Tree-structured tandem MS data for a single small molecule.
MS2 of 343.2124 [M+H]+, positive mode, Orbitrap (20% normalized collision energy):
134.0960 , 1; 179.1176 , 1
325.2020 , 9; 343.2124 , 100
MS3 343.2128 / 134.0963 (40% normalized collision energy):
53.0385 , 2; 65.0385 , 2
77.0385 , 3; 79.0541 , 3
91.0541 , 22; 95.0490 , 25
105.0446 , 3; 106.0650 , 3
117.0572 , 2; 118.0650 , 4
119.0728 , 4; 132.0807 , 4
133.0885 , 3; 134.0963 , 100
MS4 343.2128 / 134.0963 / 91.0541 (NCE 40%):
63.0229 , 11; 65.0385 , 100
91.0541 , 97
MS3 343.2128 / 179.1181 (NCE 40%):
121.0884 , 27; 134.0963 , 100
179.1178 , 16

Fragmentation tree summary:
C19H27N4O2+, minus C10H15N3O2 gives C9H12N+, minus C2H5N gives C7H7+
C19H27N4O2+, minus C9H12N2O gives C10H15N2O+
Molecular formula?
C19H26N4O2
Compound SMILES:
Cc1cc(CCC(=O)NC2CC(Cn3cccn3)CC2O)cc(C)n1
